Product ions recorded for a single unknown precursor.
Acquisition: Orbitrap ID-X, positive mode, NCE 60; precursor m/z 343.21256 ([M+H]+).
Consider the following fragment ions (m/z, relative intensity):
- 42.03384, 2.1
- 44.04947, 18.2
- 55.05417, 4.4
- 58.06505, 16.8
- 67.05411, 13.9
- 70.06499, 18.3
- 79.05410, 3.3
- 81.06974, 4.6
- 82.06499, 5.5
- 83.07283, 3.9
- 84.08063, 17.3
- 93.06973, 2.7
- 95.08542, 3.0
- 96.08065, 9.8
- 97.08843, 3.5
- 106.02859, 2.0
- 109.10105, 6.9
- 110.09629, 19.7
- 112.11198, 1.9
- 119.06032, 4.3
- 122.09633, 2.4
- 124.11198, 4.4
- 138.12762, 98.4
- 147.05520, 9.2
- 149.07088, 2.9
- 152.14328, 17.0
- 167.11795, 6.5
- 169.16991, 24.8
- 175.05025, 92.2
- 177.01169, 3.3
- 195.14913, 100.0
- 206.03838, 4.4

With [M+H]+ as the ion type, we get M = 343.21256 - 1.0073 = 342.2053.
How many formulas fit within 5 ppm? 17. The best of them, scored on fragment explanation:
C19H26N4O2 -0.9 ppm, 99%
C10H28FN8O2P -1.2 ppm, 92%
C12H23FN10O +3.7 ppm, 81%
C16H27FN4O3 -4.2 ppm, 79%
Top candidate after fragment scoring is C19H26N4O2 at -0.9 ppm with RDBE 9.
My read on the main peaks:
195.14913 C11H19N2O+, loss of C8H8N2O
175.05025 C9H7N2O2+, loss of C10H20N2
169.16991 C10H21N2+, loss of C9H6N2O2
138.12762 C9H16N+, loss of C10H11N3O2
110.09629 C7H12N+, loss of C12H15N3O2
Here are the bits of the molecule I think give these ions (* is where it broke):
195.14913 *C(=O)N1CCCC2(CCN(C)CC2)C1
175.05025 *C(=O)Nc1cccc2oc(C)nc12
169.16991 *N1CCCC2(CCN(C)CC2)C1
Answer: C19H26N4O2, Cc1nc2c(NC(=O)N3CCCC4(CCN(C)CC4)C3)cccc2o1
